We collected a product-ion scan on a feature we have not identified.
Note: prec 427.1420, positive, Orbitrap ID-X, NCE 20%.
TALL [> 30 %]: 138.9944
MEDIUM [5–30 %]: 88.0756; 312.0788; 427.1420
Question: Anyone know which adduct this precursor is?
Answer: [M+H]+
Question: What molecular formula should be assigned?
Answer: C23H23ClN2O4
Question: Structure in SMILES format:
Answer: COc1ccc2c(c1)c(CC(=O)N1CCOCC1)c(C)n2C(=O)c1ccc(Cl)cc1
